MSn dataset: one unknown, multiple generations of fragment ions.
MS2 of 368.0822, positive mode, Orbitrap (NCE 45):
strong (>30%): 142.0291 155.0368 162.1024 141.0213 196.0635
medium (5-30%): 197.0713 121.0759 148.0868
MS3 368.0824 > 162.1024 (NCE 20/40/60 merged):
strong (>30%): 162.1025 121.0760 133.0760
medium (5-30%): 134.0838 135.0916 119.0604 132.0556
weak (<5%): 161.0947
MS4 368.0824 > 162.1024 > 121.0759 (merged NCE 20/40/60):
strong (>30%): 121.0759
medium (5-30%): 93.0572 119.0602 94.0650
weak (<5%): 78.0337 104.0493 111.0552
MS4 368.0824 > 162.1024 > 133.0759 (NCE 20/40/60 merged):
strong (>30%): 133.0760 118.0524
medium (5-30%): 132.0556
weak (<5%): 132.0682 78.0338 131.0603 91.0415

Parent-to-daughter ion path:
C16H19ClN3O3S+ -(C7H7ClO3S)-> C9H12N3+ -(C2H3N)-> C7H9N2+
C16H19ClN3O3S+ -(C7H7ClO3S)-> C9H12N3+ -(CH3N)-> C8H9N2+
Q: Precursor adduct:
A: [M+H]+
Q: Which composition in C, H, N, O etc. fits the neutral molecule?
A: C16H18ClN3O3S
Q: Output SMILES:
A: COc1ccc(S(=O)(=O)N2CCN(c3ccncc3Cl)CC2)cc1
